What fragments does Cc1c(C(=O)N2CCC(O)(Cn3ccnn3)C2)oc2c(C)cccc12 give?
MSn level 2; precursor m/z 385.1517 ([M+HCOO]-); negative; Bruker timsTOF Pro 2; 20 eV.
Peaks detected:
68.025 154
256.098 999
339.144 466
385.152 508
